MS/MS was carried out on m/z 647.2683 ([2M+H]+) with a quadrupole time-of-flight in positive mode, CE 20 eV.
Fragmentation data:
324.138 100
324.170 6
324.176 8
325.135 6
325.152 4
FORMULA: C15H21N3O3S
